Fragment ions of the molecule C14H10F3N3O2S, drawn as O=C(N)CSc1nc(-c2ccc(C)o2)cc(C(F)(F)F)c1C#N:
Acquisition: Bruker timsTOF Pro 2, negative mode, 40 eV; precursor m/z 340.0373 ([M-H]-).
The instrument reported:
214.002 [18] "C8H4F2N2OS-", 222.042 [16], 226.993 [14], 227.995 [18], 234.007 [34] "C11H4F2N2S-", 241.005 [18] "C10H4F3N2S-", 249.027 [16] "C12H4F3N2O-", 253.007 [46] "C13H5N2O2S-", 254.011 [71], 262.002 [27] "C12H4F2N2OS-", 281.001 [100] "C12H4F3N2OS-", 282.009 [64]
